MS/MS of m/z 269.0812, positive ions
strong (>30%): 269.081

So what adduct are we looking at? [M+H]+
Q: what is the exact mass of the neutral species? 268.0736
Top-ranked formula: C16H12O4
Instrument: Orbitrap ID-X
Energy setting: NCE 20%
